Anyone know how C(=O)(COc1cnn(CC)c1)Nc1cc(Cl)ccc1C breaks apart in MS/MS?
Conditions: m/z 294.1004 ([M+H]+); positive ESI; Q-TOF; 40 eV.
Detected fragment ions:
| m/z | rel. int. | ion |
|---|---|---|
| 85.0406 | 60 | C3H5N2O+ |
| 97.0402 | 105 | C4H5N2O+ |
| 106.0660 | 68 | C7H8N+ |
| 113.0714 | 240 | C5H9N2O+ |
| 118.0655 | 40 | C8H8N+ |
| 119.0734 | 67 | C8H9N+ |
| 125.0160 | 37 | C7H6Cl+ |
| 125.0715 | 114 | C6H9N2O+ |
| 140.0267 | 999 | C7H7ClN+ |
| 147.0683 | 102 |  |
| 154.0423 | 270 | C8H9ClN+ |
| 168.0219 | 81 | C8H7ClNO+ |
